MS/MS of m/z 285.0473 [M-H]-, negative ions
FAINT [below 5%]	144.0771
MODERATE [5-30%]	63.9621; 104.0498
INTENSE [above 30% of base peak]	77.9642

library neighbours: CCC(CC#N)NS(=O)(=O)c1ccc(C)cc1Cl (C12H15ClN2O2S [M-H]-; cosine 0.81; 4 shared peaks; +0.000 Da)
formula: C12H15ClN2O2S
fragments: 77.9642 NO2S-, 63.9621 O2S-
smiles: CCC(CC#N)NS(=O)(=O)c1cc(C)ccc1Cl
instrument: Bruker timsTOF Pro 2
collision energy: 60 eV
ccs: 160.0
